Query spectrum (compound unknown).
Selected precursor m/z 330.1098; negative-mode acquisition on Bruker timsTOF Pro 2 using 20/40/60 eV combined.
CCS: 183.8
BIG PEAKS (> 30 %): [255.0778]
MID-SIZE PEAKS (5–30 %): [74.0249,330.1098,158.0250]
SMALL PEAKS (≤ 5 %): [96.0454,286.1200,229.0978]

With [M-H]- as the ion type, we get M = 330.1098 + 1.0073 = 331.1171.
Accurate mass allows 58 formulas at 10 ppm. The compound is C16H17N3O5 (+0.8 ppm, 10 rings plus double bonds).
Diagnostic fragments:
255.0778 C14H11N2O3-, loss of glycine (C2H5NO2)
158.0250 C9H4NO2-, loss of C7H12N2O3
96.0454 C5H6NO-, loss of C11H10N2O4
74.0249 C2H4NO2-, loss of C14H12N2O3; glycinate
Cleavage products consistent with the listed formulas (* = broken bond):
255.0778 *C(=O)Cc1ccc(NC(=O)c2oc(C)nc2C)cc1
158.0250 *C(=O)Cc1ccc(NC(*)=O)cc1
96.0454 *c1oc(C)nc1C
74.0249 *NCC(=O)O
So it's Cc1nc(C)c(C(=O)Nc2ccc(CC(=O)NCC(=O)O)cc2)o1, which fits C16H17N3O5.
